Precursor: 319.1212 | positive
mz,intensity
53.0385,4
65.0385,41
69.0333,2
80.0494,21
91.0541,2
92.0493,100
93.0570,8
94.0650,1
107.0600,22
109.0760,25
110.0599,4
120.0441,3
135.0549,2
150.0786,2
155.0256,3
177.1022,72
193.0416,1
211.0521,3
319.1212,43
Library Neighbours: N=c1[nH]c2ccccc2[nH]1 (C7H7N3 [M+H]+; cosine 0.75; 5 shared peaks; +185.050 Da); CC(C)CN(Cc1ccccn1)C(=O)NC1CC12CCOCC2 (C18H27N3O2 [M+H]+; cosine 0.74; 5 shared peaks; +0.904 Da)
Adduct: [M+H]+
Neutral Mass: 318.1135
Formula: C17H19ClN2O2
Groups: amide, benzene ring, pyridine, aryl chloride
Smiles: n1cccc(CNC(=O)CCCOc2ccc(Cl)cc2C)c1
Name: 4-(4-chloro-2-methylphenoxy)-N-(pyridin-3-ylmethyl)butanamide
Instrument: Orbitrap ID-X, MSn scans merged into one pseudo-MS2
Collision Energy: merged NCE 20/30/40/60
